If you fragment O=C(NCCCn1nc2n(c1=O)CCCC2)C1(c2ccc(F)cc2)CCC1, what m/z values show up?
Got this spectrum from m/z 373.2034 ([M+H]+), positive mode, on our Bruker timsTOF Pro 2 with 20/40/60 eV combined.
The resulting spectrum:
82.065 | 31 = C5H8N+ / 101.039 | 99 = C8H5+ / 109.045 | 456 = C7H6F+ / 121.045 | 783 = C8H6F+ / 129.070 | 55 = C10H9+ / 134.053 | 55 = C9H7F+ / 147.061 | 42 = C10H8F+ / 149.077 | 927 = C10H10F+ / 152.082 | 369 = C7H10N3O+ / 180.114 | 922 = C9H14N3O+ / 197.140 | 53 = C9H17N4O+ / 206.098 | 31 = C12H13FNO+ / 234.130 | 48 = C14H17FNO+ / 373.204 | 999 = C20H26FN4O2+
Collision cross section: 193.9
